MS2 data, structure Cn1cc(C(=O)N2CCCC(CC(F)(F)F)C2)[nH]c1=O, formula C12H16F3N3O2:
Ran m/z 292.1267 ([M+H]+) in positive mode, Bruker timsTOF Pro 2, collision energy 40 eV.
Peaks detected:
69.0446 9 C3H5N2+
97.0399 4 C4H5N2O+
125.0349 100 C5H5N2O2+
168.0998 9 C7H13F3N+
